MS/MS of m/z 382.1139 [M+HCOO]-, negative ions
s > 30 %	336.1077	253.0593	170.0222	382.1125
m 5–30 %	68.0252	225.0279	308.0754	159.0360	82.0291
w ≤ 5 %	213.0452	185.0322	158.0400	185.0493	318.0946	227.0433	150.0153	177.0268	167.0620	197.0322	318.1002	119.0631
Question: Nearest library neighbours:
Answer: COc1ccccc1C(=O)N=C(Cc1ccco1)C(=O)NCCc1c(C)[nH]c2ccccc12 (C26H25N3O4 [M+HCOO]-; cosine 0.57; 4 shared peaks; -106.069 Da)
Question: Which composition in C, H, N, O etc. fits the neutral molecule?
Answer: C15H14F3N5O
Question: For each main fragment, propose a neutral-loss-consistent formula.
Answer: 336.1077 C15H13F3N5O-; 253.0593 C12H8F3N2O-; 170.0222 C8H3F3N-
Question: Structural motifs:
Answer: alcohol, aniline nitrogen, nitrile, benzene ring, pyrrolidine, trifluoromethyl
Question: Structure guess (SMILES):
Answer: N#Cc1cc(N2CCC(O)(Cn3ccnn3)C2)ccc1C(F)(F)F
Question: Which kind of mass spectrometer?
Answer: Bruker timsTOF Pro 2
Question: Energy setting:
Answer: 20/40/60 eV combined
Question: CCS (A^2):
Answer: 180.9
